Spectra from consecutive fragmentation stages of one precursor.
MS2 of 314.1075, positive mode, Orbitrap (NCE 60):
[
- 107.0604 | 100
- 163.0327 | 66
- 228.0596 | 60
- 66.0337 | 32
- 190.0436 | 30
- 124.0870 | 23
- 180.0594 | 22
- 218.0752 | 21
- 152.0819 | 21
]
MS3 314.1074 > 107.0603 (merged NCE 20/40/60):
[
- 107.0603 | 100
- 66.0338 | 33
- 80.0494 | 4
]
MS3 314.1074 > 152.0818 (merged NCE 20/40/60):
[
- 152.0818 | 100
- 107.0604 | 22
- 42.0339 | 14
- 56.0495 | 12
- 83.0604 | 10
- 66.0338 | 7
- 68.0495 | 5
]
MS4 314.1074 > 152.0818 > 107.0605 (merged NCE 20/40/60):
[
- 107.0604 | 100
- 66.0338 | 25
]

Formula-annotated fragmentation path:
C15H16N5OS+ -(C9H9N3OS)-> C6H7N2+
C15H16N5OS+ -(C8H6N2S)-> C7H10N3O+ -(CH3NO)-> C6H7N2+
1. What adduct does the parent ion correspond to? [M+H]+
2. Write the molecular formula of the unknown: C15H15N5OS
3. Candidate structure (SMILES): Cc1nc2c(c(=O)[nH]1)CN(c1ncnc3sc(C)c(C)c13)C2
